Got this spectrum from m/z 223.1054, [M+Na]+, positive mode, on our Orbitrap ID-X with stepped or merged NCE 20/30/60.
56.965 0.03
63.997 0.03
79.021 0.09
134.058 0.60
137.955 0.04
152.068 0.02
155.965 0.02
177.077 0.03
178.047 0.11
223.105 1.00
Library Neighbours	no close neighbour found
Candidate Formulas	C9H16N2O3 (+0.4 ppm)
Formula	C9H16N2O3
Precursor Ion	C9H16N2NaO3+
Groups	carboxylic acid, urea, piperidine
Smiles	C(=O)(N(C)C)N1CCCC(C(=O)O)C1
